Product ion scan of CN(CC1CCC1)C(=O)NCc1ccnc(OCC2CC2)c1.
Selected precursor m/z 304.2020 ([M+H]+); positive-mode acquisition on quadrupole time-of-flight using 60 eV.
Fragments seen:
strong (>30%): 133.0401 [C7H5N2O+] 151.0507 [C7H7N2O2+]
medium (5-30%): 80.0498 [C5H6N+] 90.0339 [C6H4N+] 109.0528 [C6H7NO+] 105.0450 [C6H5N2+] 123.0554 [C6H7N2O+] 108.0450 [C6H6NO+] 78.0336 [C5H4N+] 63.0235 [C5H3+]
weak (<5%): 106.0290 [C6H4NO+] 69.0702 [C5H9+]
